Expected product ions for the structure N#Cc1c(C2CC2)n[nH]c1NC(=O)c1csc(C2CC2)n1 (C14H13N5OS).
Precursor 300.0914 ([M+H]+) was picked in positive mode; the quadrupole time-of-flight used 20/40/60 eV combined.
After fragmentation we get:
80.050  3, 97.011  10, 124.022  12 "C6H6NS+", 152.017  100 "C7H6NOS+", 170.028  4, 282.082  3 "C14H12N5S+", 300.092  6 "C14H14N5OS+"
